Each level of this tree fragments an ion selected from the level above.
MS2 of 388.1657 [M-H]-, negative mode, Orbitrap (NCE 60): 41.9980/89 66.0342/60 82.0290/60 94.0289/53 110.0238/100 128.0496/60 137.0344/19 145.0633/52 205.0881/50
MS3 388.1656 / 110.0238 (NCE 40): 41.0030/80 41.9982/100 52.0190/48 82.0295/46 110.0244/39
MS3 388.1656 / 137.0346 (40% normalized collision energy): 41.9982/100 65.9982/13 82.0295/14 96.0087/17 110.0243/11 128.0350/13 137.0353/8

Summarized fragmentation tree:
C23H22N3O3-, minus C18H18N2O gives C5H4NO2-
C23H22N3O3-, minus C17H17NO gives C6H5N2O2-
Molecular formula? C23H23N3O3. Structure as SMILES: COc1cc(CCC(=O)NCC(c2ccccc2)c2c[nH]c3ccccc23)on1. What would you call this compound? N-[2-(1H-indol-3-yl)-2-phenylethyl]-3-(3-methoxy-1,2-oxazol-5-yl)propanamide.
